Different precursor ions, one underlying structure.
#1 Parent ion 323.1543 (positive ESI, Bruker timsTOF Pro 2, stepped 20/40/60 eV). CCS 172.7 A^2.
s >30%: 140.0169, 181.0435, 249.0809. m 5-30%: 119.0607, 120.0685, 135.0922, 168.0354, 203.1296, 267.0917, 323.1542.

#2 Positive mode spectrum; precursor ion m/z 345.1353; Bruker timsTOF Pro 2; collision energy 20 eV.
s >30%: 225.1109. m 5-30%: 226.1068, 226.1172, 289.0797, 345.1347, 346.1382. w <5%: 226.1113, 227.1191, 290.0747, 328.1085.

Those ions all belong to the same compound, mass 322.1470 from 323.1543 as [M+H]+; 322.1461 from 345.1353 as [M+Na]+.
Determine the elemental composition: C15H22N4O2S
Annotated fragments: from the [M+Na]+ precursor, 328.1085 C15H19N3NaO2S+; 225.1109 C11H14N4Na+
Molecular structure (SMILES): CN(CCn1cccn1)c1ccc(S(=O)(=O)C(C)(C)C)nc1
